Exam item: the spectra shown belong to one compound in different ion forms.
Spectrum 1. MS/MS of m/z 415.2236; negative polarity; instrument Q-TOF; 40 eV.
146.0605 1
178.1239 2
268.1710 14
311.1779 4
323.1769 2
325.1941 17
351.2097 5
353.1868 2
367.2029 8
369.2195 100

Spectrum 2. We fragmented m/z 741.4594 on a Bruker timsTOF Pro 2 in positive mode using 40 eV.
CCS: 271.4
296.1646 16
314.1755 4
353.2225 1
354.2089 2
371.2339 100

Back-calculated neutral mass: 370.2254 from 415.2236 as [M+HCOO]-; 370.2261 from 741.4594 as [2M+H]+.
Molecular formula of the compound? C22H30N2O3. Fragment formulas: from the [2M+H]+ precursor, 371.2339 C22H31N2O3+; 314.1755 C19H24NO3+; 296.1646 C19H22NO2+. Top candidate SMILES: CC(O)CNC(=O)c1ccc(CNC(=O)C23CC4CC(CC(C4)C2)C3)cc1.
